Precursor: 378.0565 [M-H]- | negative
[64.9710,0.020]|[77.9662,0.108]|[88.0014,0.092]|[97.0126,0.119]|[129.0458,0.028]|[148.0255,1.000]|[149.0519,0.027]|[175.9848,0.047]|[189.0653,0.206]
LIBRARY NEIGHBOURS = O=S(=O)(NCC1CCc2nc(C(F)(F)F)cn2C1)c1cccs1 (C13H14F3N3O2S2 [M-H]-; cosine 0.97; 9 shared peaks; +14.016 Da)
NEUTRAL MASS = 379.0636
CANDIDATE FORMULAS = C14H16F3N3O2S2 (+0.5 ppm), C11H15ClFN7O3S (+2.1 ppm), C10H14ClF4N5O4 (-8.6 ppm); 154 CHNOPSFCl formulas within 10 ppm
FORMULA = C14H16F3N3O2S2
SMILES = Cc1ccc(S(=O)(=O)NCC2CCc3nc(C(F)(F)F)cn3C2)s1
INSTRUMENT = Bruker timsTOF Pro 2
COLLISION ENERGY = 60 eV
CCS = 185.6
